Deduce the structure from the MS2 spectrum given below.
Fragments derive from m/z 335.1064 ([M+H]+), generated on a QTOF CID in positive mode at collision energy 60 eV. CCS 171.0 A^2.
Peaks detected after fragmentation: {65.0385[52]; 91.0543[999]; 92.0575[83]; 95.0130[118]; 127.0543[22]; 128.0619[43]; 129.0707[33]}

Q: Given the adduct [M+H]+, what is the neutral mass? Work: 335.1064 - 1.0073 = 334.0991 Da.
Formula: C16H18N2O4S, +1.2 ppm, RDBE 9 (one of 86 candidates at 10 ppm).
Fragment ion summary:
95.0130 C5H3O2+, loss of C11H16N2O2S
91.0543 C7H7+, loss of C9H12N2O4S; benzyl/tropylium
Observed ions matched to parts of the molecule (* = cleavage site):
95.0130 *C(=O)c1ccoc1
91.0543 *Cc1ccccc1
These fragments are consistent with 1-(furan-3-carbonyl)-4-phenylmethanesulfonylpiperazine, C16H18N2O4S (O=C(c1ccoc1)N1CCN(S(=O)(=O)Cc2ccccc2)CC1).
